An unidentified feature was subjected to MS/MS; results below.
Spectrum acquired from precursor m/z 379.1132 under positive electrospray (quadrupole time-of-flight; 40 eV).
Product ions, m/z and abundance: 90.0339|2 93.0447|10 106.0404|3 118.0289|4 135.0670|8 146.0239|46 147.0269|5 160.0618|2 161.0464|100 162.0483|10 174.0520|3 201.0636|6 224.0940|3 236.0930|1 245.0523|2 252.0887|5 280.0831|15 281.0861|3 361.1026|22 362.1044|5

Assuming [M+H]+, subtracting the adduct gives 379.1132 - 1.0073 = 378.1059 Da for the neutral.
formula_candidates=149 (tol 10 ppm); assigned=C16H13F3N6O2; error=+1.9 ppm; rdbe=12
Identify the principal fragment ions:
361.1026 C16H12F3N6O+, loss of water (H2O)
280.0831 C14H10N5O2+, loss of C2H4F3N
201.0636 C9H8F3N2+, loss of C7H6N4O2
161.0464 C7H5N4O+, loss of C9H9F3N2O
146.0239 C8H4NO2+, loss of C8H10F3N5
135.0670 C6H7N4+, loss of C10H7F3N2O2
118.0289 C7H4NO+, loss of C9H10F3N5O
Bond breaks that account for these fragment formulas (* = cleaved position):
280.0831 *C(=O)c1cccc(NC(=O)c2nc3nccc(C)n3n2)c1
161.0464 *C(=O)c1nc2nccc(C)n2n1
146.0239 *C(=O)Nc1cccc(C(*)=O)c1
135.0670 *c1nc2nccc(C)n2n1
It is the C16H13F3N6O2 compound drawn as Cc1ccnc2nc(C(=O)Nc3cccc(C(=O)NCC(F)(F)F)c3)nn12.
